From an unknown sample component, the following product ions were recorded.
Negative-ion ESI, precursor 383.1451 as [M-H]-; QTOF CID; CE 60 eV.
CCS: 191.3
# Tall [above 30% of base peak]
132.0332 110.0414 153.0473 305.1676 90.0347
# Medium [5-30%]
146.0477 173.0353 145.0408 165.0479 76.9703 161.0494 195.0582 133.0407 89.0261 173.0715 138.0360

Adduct [M-H]- -> M = 383.1451 + 1.0073 = 384.1524 Da
The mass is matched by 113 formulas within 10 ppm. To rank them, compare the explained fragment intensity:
C18H25FN2O4S +1.2 ppm, 100%
C17H23F2N4O2P -0.8 ppm, 96%
C18H23ClF2N4O -1.2 ppm, 96%
For C18H25FN2O4S, m/z 76.9703 corresponds to CHO2S-; C17H23F2N4O2P offers no such fragment.
Most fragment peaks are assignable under C18H25FN2O4S, so it is kept (+1.2 ppm, RDBE 7).
The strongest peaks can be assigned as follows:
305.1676 C17H22FN2O2-, loss of CH2O2S
153.0473 C7H6FN2O-, loss of C11H18O3S
132.0332 C7H4N2O-, loss of C11H20FO3S
110.0414 C6H5FN-, loss of C12H19NO4S
90.0347 C6H4N-, loss of C12H20FNO4S
Substructures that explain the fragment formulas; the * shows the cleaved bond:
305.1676 *Nc1cc(C(=O)NCC2CCC3(CCCCC3)O2)ccc1F
153.0473 *NC(=O)c1ccc(F)c(N*)c1
110.0414 *Nc1cc(*)ccc1F
Everything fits CS(=O)(=O)Nc1cc(C(=O)NCC2CCC3(CCCCC3)O2)ccc1F, a C18H25FN2O4S molecule.
